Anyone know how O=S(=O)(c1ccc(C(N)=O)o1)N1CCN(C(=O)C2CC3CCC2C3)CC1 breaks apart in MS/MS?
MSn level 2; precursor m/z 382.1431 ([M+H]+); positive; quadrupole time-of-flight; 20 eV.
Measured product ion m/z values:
[95.0856,83%] [C7H11+] [123.0809,81%] [C8H11O+] [260.0703,100%] [262.0651,5%] [382.1430,56%] [C17H24N3O5S+]
